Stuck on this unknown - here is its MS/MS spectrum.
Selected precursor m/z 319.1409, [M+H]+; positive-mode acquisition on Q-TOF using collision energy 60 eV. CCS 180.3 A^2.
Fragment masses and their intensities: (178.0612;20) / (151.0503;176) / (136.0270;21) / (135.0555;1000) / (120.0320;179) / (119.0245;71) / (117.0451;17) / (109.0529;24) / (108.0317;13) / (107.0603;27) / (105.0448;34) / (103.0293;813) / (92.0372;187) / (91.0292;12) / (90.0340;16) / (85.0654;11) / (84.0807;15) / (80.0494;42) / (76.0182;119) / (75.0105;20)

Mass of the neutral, [M+H]+ basis: 319.1409 - 1.0073 = 318.1336 Da
formula_candidates=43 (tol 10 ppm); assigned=C15H18N4O4; error=+2.6 ppm; rdbe=9
Main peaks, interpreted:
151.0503 C7H7N2O2+, loss of C8H12N2O2
135.0555 C7H7N2O+, loss of C8H12N2O3
120.0320 C6H4N2O+, loss of C9H15N2O3
119.0245 C6H3N2O+, loss of C9H16N2O3
80.0494 C5H6N+, loss of C10H13N3O4
76.0182 C5H2N+, loss of C10H17N3O4
Cleavage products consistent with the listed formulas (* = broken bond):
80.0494 *c1ccnc(*)c1
76.0182 *c1ccnc(*)c1
Compound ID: 3-hydroxy-1-{[3-(2-methoxypyridin-4-yl)-1,2,4-oxadiazol-5-yl]methyl}azepan-2-one; molecular formula C15H18N4O4; SMILES COc1cc(-c2noc(CN3CCCCC(O)C3=O)n2)ccn1
